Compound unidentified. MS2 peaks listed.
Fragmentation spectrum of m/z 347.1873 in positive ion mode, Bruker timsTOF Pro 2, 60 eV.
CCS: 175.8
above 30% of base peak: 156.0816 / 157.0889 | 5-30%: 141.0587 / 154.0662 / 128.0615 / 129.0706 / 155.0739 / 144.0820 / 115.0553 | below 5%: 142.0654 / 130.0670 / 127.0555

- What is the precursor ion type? [M+H]+
- Formula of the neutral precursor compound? C21H22N4O
- Write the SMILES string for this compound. Cc1ccc2cc(CNC3CCN(C(=O)c4cccnc4)C3)ccc2n1
